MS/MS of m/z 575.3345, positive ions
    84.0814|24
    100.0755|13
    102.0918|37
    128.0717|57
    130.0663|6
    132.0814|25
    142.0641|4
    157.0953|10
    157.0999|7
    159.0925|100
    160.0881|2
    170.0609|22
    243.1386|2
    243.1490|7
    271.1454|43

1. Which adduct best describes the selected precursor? [2M+H]+
2. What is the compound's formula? C16H21N3O2
3. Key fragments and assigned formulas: 271.1454 C16H19N2O2+, 170.0609 C11H8NO+, 159.0925 C10H11N2+, 132.0814 C9H10N+, 128.0717 C6H10NO2+, 102.0918 C5H12NO+, 100.0755 C5H10NO+, 84.0814 C5H10N+
4. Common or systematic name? (2R)-2-amino-1-(3-hydroxypiperidin-1-yl)-3-(1H-indol-3-yl)propan-1-one
5. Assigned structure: NC(Cc1c[nH]c2ccccc12)C(=O)N1CCCC(O)C1
6. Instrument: Bruker timsTOF Pro 2
7. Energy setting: 60 eV
8. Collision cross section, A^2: 228.8
